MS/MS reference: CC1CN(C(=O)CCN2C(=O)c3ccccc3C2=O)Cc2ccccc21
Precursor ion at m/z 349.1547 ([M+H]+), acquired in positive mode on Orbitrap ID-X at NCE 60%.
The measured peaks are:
55.0178 2 C3H3O+
91.0541 4 C7H7+
119.0855 4 C9H11+
131.0855 7 C10H11+
133.0284 5 C8H5O2+
148.1121 9 C10H14N+
160.0393 100 C9H6NO2+
